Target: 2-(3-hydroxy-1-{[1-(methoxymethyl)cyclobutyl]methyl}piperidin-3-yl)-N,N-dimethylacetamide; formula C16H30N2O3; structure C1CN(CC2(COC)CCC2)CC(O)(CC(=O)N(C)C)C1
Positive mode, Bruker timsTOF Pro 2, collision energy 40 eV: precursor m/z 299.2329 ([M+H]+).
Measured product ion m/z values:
{"m_z": [79.0547,81.0705,96.0815,110.0970,124.0764,140.1079,152.1081,169.1345,183.1501,208.1706,236.1651,281.2234], "I": [0.22,0.58,1.00,0.18,0.22,0.14,0.66,0.16,0.21,0.48,0.11,0.18]}
